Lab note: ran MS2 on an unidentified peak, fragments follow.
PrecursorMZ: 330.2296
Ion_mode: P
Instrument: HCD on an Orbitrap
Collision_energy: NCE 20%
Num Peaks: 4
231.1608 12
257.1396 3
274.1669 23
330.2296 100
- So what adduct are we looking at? [M+H]+
- Which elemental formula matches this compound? C18H27N5O
- Molecular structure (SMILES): CC(C)(C)NC(=O)N1CC2CN(c3ccc(C4CC4)nn3)CC2C1
